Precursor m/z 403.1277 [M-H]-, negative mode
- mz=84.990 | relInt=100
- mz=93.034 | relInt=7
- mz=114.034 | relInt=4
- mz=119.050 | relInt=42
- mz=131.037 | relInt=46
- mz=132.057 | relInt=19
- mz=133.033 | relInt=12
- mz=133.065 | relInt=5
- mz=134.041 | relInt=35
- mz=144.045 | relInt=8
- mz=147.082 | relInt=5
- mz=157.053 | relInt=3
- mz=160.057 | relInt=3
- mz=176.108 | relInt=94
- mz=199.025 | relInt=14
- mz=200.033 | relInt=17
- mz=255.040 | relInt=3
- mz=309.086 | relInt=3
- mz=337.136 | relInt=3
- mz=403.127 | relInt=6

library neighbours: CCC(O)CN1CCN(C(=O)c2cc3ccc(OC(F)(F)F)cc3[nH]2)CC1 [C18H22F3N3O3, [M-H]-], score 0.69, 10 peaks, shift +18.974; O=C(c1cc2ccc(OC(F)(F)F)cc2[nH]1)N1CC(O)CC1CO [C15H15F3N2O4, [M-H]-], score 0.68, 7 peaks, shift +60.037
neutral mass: 404.1348
candidate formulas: C21H19F3N2O3 (+0.5 ppm), C15H29FO7S2 (+2.7 ppm), C14H30FN2O4PS2 (-4.7 ppm), C11H25FN6O5S2 (+9.4 ppm), C23H26Cl2O2 (+9.9 ppm); 167 CHNOPSFCl formulas within 10 ppm
formula: C21H19F3N2O3
groups: amide; phenol; benzene ring; indole; piperidine; trifluoromethyl
name: 4-{1-[6-(trifluoromethoxy)-1H-indole-2-carbonyl]piperidin-4-yl}phenol
smiles: O=C(c1cc2ccc(OC(F)(F)F)cc2[nH]1)N1CCC(c2ccc(O)cc2)CC1
instrument: Bruker timsTOF Pro 2
collision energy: 60 eV
ccs: 201.6
